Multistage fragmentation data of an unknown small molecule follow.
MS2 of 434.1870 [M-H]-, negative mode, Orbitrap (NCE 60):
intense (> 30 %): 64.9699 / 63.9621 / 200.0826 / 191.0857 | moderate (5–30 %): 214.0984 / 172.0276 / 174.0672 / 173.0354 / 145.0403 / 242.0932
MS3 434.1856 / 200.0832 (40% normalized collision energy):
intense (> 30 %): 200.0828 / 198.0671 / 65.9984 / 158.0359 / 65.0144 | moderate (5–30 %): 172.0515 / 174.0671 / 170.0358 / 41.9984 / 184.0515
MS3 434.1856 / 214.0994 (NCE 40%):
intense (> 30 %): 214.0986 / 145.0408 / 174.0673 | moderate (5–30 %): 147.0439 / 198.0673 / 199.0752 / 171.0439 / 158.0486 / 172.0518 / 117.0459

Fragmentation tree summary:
C20H28N5O4S-, minus C9H18N2O3S gives C11H10N3O-
C20H28N5O4S-, minus C8H16N2O3S gives C12H12N3O-
1. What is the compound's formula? C20H29N5O4S
2. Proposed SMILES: CCCN1CCN(S(=O)(=O)c2cc(-c3[nH]ncc3C(=O)N3CCCC3)oc2C)CC1
3. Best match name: 1-({2-METHYL-5-[4-(PYRROLIDINE-1-CARBONYL)-1H-PYRAZOL-5-YL]FURAN-3-YL}SULFONYL)-4-PROPYLPIPERAZINE
